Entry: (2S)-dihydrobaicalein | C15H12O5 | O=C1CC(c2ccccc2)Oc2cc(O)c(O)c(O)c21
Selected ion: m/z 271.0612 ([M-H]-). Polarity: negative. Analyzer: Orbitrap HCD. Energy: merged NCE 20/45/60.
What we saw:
41.0030 (22, C2HO-), 65.0030 (87), 95.0136 (35, C5H3O2-), 111.0086 (82, C5H3O3-), 123.0086 (21, C6H3O3-), 124.0165 (249, C6H4O3-), 136.0162 (32, C7H4O3-), 136.9879 (80, C6HO4-), 139.0034 (108, C6H3O4-), 152.0111 (140, C7H4O4-), 166.9980 (42, C7H3O5-), 173.0607 (53), 225.0554 (70, C14H9O3-), 243.0655 (339, C14H11O4-), 253.0499 (41, C15H9O4-), 271.0602 (999, C15H11O5-)
